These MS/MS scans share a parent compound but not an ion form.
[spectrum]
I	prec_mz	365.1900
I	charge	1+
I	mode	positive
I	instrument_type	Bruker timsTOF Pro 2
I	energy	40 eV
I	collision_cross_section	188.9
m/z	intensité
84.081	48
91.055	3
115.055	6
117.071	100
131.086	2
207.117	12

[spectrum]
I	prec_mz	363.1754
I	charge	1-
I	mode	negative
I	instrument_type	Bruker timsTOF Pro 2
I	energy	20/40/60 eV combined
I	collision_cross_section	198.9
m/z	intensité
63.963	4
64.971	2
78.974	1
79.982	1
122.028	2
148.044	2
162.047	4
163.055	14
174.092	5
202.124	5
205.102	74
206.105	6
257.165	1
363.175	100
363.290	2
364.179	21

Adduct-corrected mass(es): 364.1827 from 365.1900 as [M+H]+; 364.1827 from 363.1754 as [M-H]-.
Formula: C19H28N2O3S
Fragments: from the [M-H]- precursor, 205.102 C8H17N2O2S-; 202.124 C13H16NO-; 174.092 C11H12NO-; 162.047 C5H10N2O2S-; 63.963 O2S-
Smiles: CCCS(=O)(=O)NC1CCN(C(=O)CC2CCc3ccccc32)CC1
Name: N-{1-[2-(2,3-dihydro-1H-inden-1-yl)acetyl]piperidin-4-yl}propane-1-sulfonamide
